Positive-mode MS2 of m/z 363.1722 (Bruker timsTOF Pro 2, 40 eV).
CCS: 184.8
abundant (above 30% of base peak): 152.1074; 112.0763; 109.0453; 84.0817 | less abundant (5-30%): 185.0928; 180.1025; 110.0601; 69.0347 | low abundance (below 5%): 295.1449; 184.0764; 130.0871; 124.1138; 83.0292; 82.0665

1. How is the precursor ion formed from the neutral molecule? [M+H]+
2. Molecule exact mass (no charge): 362.1642
3. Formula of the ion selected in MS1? C19H24FN2O4+
4. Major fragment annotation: 112.0763 C6H10NO+, 109.0453 C7H6F+, 84.0817 C5H10N+
5. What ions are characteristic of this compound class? 109.0453 = fluorobenzyl; 84.0817 = tetrahydropyridinium (piperidine type)
6. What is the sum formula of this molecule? C19H23FN2O4
7. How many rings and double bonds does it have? 9
8. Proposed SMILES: O=C(O)CN(Cc1ccc(F)cc1)C(=O)C1CCCN(C(=O)C2CC2)C1
